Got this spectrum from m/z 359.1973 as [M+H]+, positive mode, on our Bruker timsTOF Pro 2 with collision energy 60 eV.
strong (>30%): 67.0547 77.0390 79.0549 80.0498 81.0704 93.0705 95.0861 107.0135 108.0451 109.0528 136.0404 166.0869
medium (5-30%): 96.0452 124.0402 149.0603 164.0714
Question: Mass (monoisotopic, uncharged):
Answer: 358.1893
Question: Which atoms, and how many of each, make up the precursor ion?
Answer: C20H27N2O4+
Question: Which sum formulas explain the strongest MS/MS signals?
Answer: 166.0869 C9H12NO2+; 108.0451 C6H6NO+; 81.0704 C6H9+; 80.0498 C5H6N+; 79.0549 C6H7+
Question: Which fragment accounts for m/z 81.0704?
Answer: C6H9+
Question: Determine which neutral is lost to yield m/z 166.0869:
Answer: C11H15NO2
Question: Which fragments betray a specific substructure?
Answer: 77.0390 = phenyl
Question: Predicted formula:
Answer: C20H26N2O4
Question: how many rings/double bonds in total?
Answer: 9
Question: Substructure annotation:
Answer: amide; benzene ring
Question: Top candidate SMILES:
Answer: O=C(NCCC1CC2CCC1C2)C(=O)Nc1ccc2c(c1)OCCCO2
